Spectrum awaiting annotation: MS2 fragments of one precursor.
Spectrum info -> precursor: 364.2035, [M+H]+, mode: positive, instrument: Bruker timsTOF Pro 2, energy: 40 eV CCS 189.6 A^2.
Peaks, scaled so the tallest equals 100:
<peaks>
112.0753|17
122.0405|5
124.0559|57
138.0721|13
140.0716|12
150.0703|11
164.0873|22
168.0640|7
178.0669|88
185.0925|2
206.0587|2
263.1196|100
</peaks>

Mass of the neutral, [M+H]+ basis: 364.2035 - 1.0073 = 363.1962 Da
Accurate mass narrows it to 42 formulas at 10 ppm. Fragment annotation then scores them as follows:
C12H26FN9OS -0.8 ppm, 73%
C19H26FN3O3 +1.1 ppm, 98%
C12H23F2N9O2 +5.4 ppm, 73%
C14H29N5O4S +6.1 ppm, 74%
C15H22FN9O +8.5 ppm, 96%
Taking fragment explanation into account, C19H26FN3O3 ranks highest (+1.1 ppm; RDBE 8).
Taking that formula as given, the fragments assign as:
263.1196 C14H16FN2O2+, loss of C5H11NO
178.0669 C10H9FNO+, loss of C9H18N2O2
164.0873 C10H11FN+, loss of C9H16N2O3
150.0703 C9H9FN+, loss of C10H18N2O3
138.0721 C8H9FN+, loss of C11H18N2O3
124.0559 C7H7FN+, loss of C12H20N2O3
122.0405 C7H5FN+, loss of C12H22N2O3
112.0753 C6H10NO+, loss of C13H17FN2O2
The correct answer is N-tert-butyl-2-{N-ethyl-1-[1-(2-fluorophenyl)-5-oxopyrrolidin-3-yl]formamido}acetamide, C19H26FN3O3, SMILES C(C)(C)(C)NC(=O)CN(CC)C(=O)C1CC(=O)N(c2ccccc2F)C1.
